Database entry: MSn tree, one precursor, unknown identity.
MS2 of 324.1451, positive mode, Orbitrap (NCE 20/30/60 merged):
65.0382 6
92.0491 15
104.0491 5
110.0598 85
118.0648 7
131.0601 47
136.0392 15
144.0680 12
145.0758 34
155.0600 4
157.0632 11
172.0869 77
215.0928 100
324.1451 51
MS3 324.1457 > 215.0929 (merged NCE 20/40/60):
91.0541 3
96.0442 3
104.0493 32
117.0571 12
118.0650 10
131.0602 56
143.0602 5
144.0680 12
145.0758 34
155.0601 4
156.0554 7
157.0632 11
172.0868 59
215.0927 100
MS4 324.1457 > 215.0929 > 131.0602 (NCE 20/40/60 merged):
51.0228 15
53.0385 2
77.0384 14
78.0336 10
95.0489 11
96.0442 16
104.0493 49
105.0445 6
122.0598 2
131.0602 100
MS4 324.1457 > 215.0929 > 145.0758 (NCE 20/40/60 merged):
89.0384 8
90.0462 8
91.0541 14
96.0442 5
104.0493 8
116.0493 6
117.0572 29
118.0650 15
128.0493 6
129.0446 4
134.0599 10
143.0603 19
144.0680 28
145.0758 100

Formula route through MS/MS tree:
C17H18N5O2+ -(C6H7NO)-> C11H11N4O+ -(C3H4N2O)-> C8H7N2+
Adduct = [M+H]+
Formula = C17H17N5O2
Smiles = Cn1cc(-c2ncccc2CNC(=O)OCc2ccccn2)cn1
